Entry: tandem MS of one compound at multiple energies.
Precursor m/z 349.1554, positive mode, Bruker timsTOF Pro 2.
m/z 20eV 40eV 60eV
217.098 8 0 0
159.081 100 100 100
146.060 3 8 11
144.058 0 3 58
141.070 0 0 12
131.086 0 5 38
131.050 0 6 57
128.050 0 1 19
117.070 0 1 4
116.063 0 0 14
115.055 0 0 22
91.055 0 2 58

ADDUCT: [M+H]+
FRAGMENTS: 159.081 C11H11O+, 146.060 C9H8NO+, 144.058 C10H8O+, 141.070 C11H9+, 131.086 C10H11+, 131.050 C9H7O+, 128.050 C9H6N+, 116.063 C9H8+
FORMULA: C21H20N2O3
NAME: N-[1-(3-methyl-1-benzofuran-2-yl)ethyl]-2-oxo-1,2,3,4-tetrahydroquinoline-4-carboxamide
SMILES: Cc1c(C(C)NC(=O)C2CC(=O)Nc3ccccc32)oc2ccccc12
